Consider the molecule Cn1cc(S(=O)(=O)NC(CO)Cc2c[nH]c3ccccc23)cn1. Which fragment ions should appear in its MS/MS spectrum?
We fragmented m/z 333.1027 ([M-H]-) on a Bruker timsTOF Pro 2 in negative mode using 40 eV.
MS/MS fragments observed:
High (>30%) at m/z 160.0189 [C4H6N3O2S-] / 77.9656 [NO2S-].
Mid (5-30%) at m/z 145.0080 [C4H5N2O2S-] / 81.0461 [C4H5N2-].
CCS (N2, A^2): 166.7
